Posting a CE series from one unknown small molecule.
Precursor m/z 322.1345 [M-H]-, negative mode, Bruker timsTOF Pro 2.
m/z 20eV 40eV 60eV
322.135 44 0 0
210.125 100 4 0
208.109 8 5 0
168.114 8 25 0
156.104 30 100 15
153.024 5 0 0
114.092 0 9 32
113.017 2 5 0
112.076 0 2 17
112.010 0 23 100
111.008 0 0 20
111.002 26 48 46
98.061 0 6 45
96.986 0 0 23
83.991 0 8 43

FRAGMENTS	156.104 C8H14NO2-; 114.092 C6H12NO-; 112.076 C6H10NO-; 98.061 C5H8NO-
FORMULA	C14H21N5O2S
SMILES	Cc1cn2nc(NCCC(=O)N3CC(C)OC(C)C3)sc2n1
NAME	1-(2,6-dimethylmorpholin-4-yl)-3-({6-methylimidazo[2,1-b][1,3,4]thiadiazol-2-yl}amino)propan-1-one
